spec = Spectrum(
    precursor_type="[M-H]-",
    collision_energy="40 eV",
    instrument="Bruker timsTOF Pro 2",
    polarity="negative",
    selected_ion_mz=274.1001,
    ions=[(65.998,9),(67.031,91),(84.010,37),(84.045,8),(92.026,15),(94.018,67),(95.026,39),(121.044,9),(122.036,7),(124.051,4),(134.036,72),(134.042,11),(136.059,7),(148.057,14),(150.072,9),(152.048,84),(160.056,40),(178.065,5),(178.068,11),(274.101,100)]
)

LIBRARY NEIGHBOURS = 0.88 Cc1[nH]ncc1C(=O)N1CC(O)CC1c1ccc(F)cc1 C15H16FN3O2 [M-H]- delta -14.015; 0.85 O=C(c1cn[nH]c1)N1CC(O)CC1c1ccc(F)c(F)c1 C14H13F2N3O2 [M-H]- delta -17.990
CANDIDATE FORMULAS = C14H14FN3O2 (+1.4 ppm), C9H17F4N3S (-2.0 ppm), C12H19FNO3P (-4.7 ppm), C17H13N3O (+5.5 ppm), C9H17N5O3S (+7.9 ppm); 24 CHNOPSFCl formulas within 10 ppm
FORMULA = C14H14FN3O2
SMILES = O=C(c1cn[nH]c1)N1CC(O)CC1c1ccc(F)cc1
